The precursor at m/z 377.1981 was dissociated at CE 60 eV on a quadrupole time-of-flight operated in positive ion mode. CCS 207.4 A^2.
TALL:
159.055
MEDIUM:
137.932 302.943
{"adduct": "[M+H]+", "neutral_mass": "376.1899", "candidate_formulas": "C11H29FN6O5S (+1.1 ppm), C13H26FN8O2P (+2.1 ppm), C22H24N4O2 (+2.4 ppm), C17H25ClN8 (+4.7 ppm), C14H31ClF2N4OS (+8.8 ppm); 69 CHNOPSFCl formulas within 10 ppm", "formula": "C22H24N4O2", "smiles": "n1(C)cnc2cc(C(=O)N3CCN(C(=O)Cc4ccc(C)cc4)CC3)ccc21", "name": "1-[4-(1-methyl-1H-1,3-benzodiazole-5-carbonyl)piperazin-1-yl]-2-(4-methylphenyl)ethan-1-one"}
